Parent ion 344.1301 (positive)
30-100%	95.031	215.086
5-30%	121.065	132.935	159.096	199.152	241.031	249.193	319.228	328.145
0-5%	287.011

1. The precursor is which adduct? [M+H]+
2. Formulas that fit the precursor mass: C16H19F2NO5 (-0.9 ppm), C19H18FNO4 (+2.4 ppm), C16H23Cl2N3O (+2.9 ppm), C19H21NO3S (-4.1 ppm), C10H22ClN5O6 (-8.9 ppm); 65 CHNOPSFCl formulas within 10 ppm
3. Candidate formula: C19H18FNO4
4. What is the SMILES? Cc1cc(CNC(=O)C2(C(=O)O)CC2)ccc1Oc1ccc(F)cc1
5. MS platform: Bruker timsTOF Pro 2
6. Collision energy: stepped 20/40/60 eV
7. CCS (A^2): 270.9
